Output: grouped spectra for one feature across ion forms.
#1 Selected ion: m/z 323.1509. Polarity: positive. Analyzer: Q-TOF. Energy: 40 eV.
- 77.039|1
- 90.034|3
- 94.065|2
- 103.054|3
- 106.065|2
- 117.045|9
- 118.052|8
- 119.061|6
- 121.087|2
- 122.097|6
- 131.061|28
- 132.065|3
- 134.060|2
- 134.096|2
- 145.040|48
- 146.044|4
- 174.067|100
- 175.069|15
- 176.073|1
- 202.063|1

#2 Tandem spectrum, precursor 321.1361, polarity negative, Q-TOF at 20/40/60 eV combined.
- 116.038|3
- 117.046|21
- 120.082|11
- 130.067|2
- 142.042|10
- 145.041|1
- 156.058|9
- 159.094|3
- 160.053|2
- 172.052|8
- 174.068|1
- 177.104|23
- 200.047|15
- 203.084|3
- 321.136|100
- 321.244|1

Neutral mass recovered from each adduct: 322.1436 from 323.1509 as [M+H]+; 322.1434 from 321.1361 as [M-H]-.
What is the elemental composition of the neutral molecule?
C18H18N4O2
Key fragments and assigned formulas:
from the [M+H]+ precursor, 174.067 C9H8N3O+, 145.040 C8H5N2O+, 131.061 C8H7N2+, 118.052 C7H6N2+, 117.045 C7H5N2+
Output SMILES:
c12ccc(C(=O)NCC(=O)Nc3ccccc3CC)cc1cn[nH]2
